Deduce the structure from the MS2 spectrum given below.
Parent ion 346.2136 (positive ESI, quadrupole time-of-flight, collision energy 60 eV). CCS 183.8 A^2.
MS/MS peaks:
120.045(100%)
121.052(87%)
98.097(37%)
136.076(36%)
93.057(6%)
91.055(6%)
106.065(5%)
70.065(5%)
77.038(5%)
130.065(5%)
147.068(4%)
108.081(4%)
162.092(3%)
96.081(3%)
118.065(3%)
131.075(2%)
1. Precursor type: [M+H]+
2. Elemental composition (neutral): C19H27N3O3
3. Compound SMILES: COc1ccccc1N1CC(C(=O)N(C)C2CCN(C)CC2)CC1=O
